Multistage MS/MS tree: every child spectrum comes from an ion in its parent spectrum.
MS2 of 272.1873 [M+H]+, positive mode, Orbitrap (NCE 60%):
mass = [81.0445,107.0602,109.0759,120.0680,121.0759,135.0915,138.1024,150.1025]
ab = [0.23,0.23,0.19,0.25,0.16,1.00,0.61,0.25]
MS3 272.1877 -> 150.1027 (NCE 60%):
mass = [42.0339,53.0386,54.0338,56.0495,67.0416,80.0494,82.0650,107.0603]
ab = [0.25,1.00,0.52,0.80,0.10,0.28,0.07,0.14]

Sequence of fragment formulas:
C15H22N5+ -(C7H10N2)-> C8H12N3+
formula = C15H21N5
smiles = CCc1cc(N2CCC(c3ncc[nH]3)CC2)nc(C)n1
